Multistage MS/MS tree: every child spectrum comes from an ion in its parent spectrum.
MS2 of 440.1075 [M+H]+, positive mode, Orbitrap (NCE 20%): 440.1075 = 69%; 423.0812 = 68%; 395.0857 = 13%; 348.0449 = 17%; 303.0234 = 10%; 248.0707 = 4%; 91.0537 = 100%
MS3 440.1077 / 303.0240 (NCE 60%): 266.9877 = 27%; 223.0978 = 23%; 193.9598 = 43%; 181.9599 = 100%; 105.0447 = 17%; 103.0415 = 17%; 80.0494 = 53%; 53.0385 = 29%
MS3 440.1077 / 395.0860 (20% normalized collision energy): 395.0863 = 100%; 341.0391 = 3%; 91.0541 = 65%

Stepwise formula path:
C21H23BrN5O+, minus C8H11NO gives C13H12BrN4+
C21H23BrN5O+, minus CH3NO gives C20H20BrN4+
- Assigned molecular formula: C21H22BrN5O
- Best-matching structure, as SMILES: NC(=O)C1CCN(c2nnc(-c3cccc(Br)c3)n2Cc2ccccc2)CC1
